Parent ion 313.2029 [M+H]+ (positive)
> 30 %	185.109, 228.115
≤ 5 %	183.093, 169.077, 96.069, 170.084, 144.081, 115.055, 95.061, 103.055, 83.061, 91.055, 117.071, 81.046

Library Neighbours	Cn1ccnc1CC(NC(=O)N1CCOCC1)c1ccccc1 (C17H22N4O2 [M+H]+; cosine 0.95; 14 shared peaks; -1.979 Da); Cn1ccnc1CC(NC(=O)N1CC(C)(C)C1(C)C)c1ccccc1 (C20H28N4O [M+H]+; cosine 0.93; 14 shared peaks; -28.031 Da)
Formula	C18H24N4O
Fragments	228.115 C13H14N3O+; 185.109 C12H13N2+; 183.093 C12H11N2+; 169.077 C11H9N2+
Groups	urea; benzene ring; imidazole
Smiles	CN(C(=O)NC(Cc1nccn1C)c1ccccc1)C1CCC1
Instrument	Bruker timsTOF Pro 2
Collision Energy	stepped 20/40/60 eV
Ccs	179.3
